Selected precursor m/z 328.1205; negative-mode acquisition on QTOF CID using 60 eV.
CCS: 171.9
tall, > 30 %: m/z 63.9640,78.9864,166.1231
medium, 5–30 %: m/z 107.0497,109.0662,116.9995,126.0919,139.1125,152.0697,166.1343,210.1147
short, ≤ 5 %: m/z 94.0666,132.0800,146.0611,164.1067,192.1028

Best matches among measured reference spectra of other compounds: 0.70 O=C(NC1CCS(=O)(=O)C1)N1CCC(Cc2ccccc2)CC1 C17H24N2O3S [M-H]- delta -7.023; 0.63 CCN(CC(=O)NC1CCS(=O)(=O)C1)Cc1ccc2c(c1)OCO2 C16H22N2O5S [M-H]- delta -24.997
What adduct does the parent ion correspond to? [M-H]-
Exact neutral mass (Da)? 329.1297
Determine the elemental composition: C15H23NO5S
Give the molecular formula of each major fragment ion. 166.1231 C10H16NO-; 78.9864 CH3O2S-; 63.9640 O2S-
Please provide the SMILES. C=CCN(C(=O)C1CCC(C(=O)O)CC1)C1CCS(=O)(=O)C1
